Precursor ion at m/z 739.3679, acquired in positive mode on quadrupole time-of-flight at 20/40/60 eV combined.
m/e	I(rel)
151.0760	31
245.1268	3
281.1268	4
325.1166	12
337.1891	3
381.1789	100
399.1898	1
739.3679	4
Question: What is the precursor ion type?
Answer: [2M+Na]+
Question: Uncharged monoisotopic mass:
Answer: 358.1893
Question: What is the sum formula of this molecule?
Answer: C20H26N2O4
Question: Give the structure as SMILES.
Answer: COc1ccc(COC(=O)c2cc(C3CC3)n(C(C)(C)C)n2)cc1OC
